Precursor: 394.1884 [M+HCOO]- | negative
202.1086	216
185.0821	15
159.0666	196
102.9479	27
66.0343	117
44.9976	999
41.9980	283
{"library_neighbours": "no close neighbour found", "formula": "C20H23N5O", "fragments": "66.0343 C4H4N-; 41.9980 CNO-", "diagnostic_ions": "41.9980 = cyanate", "smiles": "c1cc(-n2cccc2)nnc1NCCNC(=O)C(CC)c1ccccc1", "instrument": "Orbitrap ID-X", "collision_energy": "60% (normalized)"}
